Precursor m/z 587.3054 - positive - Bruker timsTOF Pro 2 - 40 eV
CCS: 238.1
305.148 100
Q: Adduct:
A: [2M+Na]+
Q: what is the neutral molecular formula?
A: C14H22N2O4
Q: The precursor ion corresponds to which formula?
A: C28H44N4NaO8+
Q: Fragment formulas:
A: 305.148 C14H22N2NaO4+
